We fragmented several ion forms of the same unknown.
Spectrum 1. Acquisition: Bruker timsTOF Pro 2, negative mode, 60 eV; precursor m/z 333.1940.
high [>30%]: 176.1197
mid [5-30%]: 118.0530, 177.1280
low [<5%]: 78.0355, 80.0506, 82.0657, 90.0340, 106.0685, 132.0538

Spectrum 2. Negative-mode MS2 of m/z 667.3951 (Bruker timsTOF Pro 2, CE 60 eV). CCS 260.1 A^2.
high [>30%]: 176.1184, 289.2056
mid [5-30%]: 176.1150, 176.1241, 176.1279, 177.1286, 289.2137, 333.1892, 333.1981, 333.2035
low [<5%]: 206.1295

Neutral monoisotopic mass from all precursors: 334.2013 from 333.1940 as [M-H]-, 334.2012 from 667.3951 as [2M-H]-.
FORMULA: C17H26N4O3
FRAGMENTS: from the [M-H]- precursor, 176.1197 C10H14N3-, 82.0657 C5H8N-, 80.0506 C5H6N-, 78.0355 C5H4N-
SMILES: CC(C)CC(NC(=O)c1ccnc(N2CCN(C)CC2)c1)C(=O)O
